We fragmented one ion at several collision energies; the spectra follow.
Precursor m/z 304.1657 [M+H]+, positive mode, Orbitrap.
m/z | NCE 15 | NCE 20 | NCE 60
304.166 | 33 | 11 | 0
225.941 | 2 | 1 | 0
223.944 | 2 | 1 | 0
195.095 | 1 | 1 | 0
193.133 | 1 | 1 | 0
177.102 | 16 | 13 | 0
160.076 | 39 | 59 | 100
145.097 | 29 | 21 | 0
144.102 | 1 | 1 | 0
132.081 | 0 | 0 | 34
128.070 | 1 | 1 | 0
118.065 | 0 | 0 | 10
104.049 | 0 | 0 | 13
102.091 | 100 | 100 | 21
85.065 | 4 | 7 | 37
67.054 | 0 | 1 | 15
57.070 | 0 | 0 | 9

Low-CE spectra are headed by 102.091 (C5H12NO+); high-CE spectra are headed by 160.076 (C10H10NO+).
1. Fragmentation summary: 177.102 C10H13N2O+; 160.076 C10H10NO+; 145.097 C6H13N2O2+; 132.081 C9H10N+; 118.065 C8H8N+; 104.049 C7H6N+; 102.091 C5H12NO+; 85.065 C5H9O+
2. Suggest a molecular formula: C16H21N3O3
3. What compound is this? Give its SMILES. O=C(NCC1CCCO1)NC1CC(=O)N(c2ccccc2)C1
